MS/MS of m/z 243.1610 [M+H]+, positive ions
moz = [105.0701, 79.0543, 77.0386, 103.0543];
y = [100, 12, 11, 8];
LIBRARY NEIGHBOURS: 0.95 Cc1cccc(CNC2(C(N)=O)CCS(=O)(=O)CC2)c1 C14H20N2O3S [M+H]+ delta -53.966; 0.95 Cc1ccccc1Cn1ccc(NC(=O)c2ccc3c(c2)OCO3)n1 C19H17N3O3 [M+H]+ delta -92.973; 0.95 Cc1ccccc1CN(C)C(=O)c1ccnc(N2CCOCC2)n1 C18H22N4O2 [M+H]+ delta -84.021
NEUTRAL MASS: 242.1531
FORMULA: C14H18N4
FRAGMENTS: 105.0701 C8H9+, 103.0543 C8H7+, 79.0543 C6H7+, 77.0386 C6H5+
DIAGNOSTIC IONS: 77.0386 = phenyl
NAME: N-[(3-methylphenyl)methyl]-5H,6H,7H,8H-[1,2,4]triazolo[4,3-a]pyridin-3-amine
SMILES: Cc1cccc(CNc2nnc3n2CCCC3)c1
INSTRUMENT: Bruker timsTOF Pro 2
COLLISION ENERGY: 40 eV
CCS: 157.4
